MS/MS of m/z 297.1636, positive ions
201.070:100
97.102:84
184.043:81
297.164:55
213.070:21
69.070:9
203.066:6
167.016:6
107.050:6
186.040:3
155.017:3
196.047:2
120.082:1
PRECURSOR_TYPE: [M+H]+. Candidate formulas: C13H18F2N6 (+0.8 ppm), C15H24N2O2S (+1.6 ppm), C12H23ClF2N4 (-5.4 ppm), C12H28N2O2S2 (-9.8 ppm); 24 CHNOPSFCl formulas within 10 ppm. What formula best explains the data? C15H24N2O2S. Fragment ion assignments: 201.070 C8H13N2O2S+; 184.043 C8H10NO2S+; 97.102 C7H13+. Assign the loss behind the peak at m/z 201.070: C7H12. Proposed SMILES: CC(C)C(NCCc1ccc(S(N)(=O)=O)cc1)C1CC1. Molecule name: 4-{2-[(1-cyclopropyl-2-methylpropyl)amino]ethyl}benzene-1-sulfonamide. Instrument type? Bruker timsTOF Pro 2. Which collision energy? 20 eV. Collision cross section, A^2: 173.0.
